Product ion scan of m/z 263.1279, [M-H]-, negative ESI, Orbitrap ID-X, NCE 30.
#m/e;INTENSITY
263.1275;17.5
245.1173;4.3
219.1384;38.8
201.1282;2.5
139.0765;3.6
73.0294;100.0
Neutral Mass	264.1362
Precursor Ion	C15H19O4-
Fragments	245.1173 C15H17O3-; 219.1384 C14H19O2-; 73.0294 C3H5O2-
Neutral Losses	H2O (water) to 245.1173; CO2 (carbon dioxide) to 219.1384
Formula	C15H20O4
Rdbe	6
Class	Prenol lipids / Terpene lactones
Groups	carboxylic acid, lactone
Smiles	O=C(O)C1=CCCC(C)=CC2OC(=O)C(C)C2CC1
